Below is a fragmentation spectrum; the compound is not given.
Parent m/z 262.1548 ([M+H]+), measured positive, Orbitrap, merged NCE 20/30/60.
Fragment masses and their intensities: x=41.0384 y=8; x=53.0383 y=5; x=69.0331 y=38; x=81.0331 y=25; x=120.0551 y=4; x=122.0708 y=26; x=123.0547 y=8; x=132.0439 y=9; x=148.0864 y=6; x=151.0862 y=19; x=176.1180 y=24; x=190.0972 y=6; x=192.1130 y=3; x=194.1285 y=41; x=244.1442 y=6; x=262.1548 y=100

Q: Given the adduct [M+H]+, what is the neutral mass? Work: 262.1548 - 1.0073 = 261.1475 Da.
Neutral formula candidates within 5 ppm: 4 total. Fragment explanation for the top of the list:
C14H19N3O2 -0.8 ppm, 100%
C9H20ClN7 +2.5 ppm, 36%
C7H19N9S -3.4 ppm, 17%
C9H19F4N3O +4.2 ppm, 0%
With C14H19N3O2, the peak at m/z 69.0331 becomes C4H5O+; with C9H20ClN7 it stays unassigned.
We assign C14H19N3O2, which fits the MS/MS peaks best (-0.8 ppm; RDBE = 7).
Which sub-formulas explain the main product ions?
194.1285 C10H16N3O+, loss of C4H4O
176.1180 C10H14N3+, loss of C4H6O2
122.0708 C6H8N3+, loss of C8H12O2
81.0331 C5H5O+, loss of C9H15N3O
69.0331 C4H5O+, loss of C10H15N3O
With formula C14H19N3O2, the structure that explains the spectrum is O=C(Nc1cccnc1N1CCC(O)CC1)C1CC1.
